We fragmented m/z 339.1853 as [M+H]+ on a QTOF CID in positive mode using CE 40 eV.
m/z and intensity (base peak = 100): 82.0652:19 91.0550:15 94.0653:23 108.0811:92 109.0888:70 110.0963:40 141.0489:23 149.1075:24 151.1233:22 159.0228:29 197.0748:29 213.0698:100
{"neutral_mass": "338.1776", "precursor_ion": "C16H27N4O2S+", "fragments": "213.0698 C9H13N2O2S+; 109.0888 C7H11N+; 108.0811 C7H10N+", "formula": "C16H26N4O2S", "rdbe": "6", "groups": "primary amine; sulfonamide; pyrrolidine; imidazole", "smiles": "CCc1nc(S(=O)(=O)N2CCC3CCC32CN)cn1CC1CC1"}
